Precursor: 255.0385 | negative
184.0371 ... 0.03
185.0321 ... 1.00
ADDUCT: [M-H]-
FORMULA: C11H7F3N2O2
FRAGMENTS: 184.0371 C9H5F3N-
NAME: N-[4-CYANO-3-(TRIFLUOROMETHYL)PHENYL]-2-OXOPROPANAMIDE
SMILES: CC(=O)C(=O)Nc1ccc(C#N)c(C(F)(F)F)c1
INSTRUMENT: Orbitrap ID-X
COLLISION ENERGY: NCE 60%
